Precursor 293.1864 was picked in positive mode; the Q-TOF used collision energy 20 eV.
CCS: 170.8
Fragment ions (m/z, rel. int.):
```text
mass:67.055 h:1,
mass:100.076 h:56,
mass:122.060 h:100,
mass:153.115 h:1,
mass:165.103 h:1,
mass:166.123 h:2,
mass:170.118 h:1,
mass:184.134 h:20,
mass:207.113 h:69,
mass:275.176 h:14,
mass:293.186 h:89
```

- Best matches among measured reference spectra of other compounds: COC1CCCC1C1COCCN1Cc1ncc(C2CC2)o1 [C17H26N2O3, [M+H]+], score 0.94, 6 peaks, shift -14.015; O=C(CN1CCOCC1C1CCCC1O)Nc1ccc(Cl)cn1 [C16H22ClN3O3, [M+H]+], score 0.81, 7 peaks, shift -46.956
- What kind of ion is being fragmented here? [M+H]+
- Provide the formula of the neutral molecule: C16H24N2O3
- Functional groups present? alcohol, tertiary amine, morpholine
- Give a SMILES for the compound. OC1CCCC1C1COCCN1Cc1ncc(C2CC2)o1
